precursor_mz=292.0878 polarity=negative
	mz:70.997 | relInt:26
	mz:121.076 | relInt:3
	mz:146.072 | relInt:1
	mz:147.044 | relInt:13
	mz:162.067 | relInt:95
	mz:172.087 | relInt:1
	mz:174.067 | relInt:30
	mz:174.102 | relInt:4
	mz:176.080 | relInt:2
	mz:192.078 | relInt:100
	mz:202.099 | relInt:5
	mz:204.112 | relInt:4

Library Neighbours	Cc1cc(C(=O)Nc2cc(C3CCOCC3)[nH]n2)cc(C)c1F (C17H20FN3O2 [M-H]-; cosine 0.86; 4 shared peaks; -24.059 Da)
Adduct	[M-H]-
Candidate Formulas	C10H9F2N9 (+0.6 ppm), C12H15N5O2S (+1.5 ppm), C9H14ClF2N7 (-5.6 ppm), C12H12FN5O3 (+9.1 ppm), C6H15ClF3N7O (-9.5 ppm); 35 CHNOPSFCl formulas within 10 ppm
Formula	C12H15N5O2S
Precursor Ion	C12H14N5O2S-
Smiles	Cc1nnsc1C(=O)Nc1cc(C2CCOCC2)[nH]n1
Instrument	Bruker timsTOF Pro 2
Collision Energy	40 eV
Ccs	171.2
